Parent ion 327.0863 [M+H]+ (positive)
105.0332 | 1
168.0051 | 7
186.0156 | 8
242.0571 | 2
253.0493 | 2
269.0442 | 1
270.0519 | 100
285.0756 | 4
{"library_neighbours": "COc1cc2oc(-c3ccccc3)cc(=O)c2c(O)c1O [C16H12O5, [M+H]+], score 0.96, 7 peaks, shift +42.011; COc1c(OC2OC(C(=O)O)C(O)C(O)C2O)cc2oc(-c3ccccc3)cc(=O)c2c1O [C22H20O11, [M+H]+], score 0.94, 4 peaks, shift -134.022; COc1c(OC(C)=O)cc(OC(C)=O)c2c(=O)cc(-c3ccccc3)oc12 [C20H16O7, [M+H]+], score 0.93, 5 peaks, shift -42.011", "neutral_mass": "326.0790", "candidate_formulas": "C18H14O6 (0.0 ppm), C12H7FN10O (+0.6 ppm), C19H18OS2 (-2.7 ppm), C11H11F5N4O2 (-3.7 ppm), C15H6N10 (+4.1 ppm); 43 CHNOPSFCl formulas within 5 ppm", "formula": "C18H14O6", "precursor_ion": "C18H15O6+", "fragments": "285.0756 C16H13O5+; 270.0519 C15H10O5+", "class": "Phenylpropanoids and polyketides > Flavonoids", "smiles": "c1(OC)c(OC(C)=O)cc(O)c2c(=O)cc(-c3ccccc3)oc12", "instrument": "Orbitrap ID-X", "collision_energy": "NCE 60%"}
